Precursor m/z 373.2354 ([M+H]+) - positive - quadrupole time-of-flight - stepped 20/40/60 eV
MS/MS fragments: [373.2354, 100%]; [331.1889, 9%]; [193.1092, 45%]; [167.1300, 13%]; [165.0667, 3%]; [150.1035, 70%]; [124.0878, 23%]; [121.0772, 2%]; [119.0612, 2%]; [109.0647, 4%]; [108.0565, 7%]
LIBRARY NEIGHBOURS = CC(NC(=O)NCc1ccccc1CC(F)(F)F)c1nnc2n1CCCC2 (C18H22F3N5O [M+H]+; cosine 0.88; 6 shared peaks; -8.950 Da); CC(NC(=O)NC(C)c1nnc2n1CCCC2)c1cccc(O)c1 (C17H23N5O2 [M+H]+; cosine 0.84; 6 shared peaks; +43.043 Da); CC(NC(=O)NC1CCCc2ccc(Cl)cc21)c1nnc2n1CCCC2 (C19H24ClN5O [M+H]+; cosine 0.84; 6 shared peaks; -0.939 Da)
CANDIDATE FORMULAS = C16H29FN6O3 (-1.1 ppm), C11H30ClFN10O (+1.2 ppm), C19H28N6O2 (+2.0 ppm), C13H33ClN6O4 (+7.9 ppm), C16H29F5N4 (-8.4 ppm); 42 CHNOPSFCl formulas within 10 ppm
FORMULA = C19H28N6O2
PRECURSOR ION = C19H29N6O2+
GROUPS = amide, pyrazole
SMILES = CC(NC(=O)C1CCOC1c1ccnn1C(C)C)c1nnc2n1CCCC2
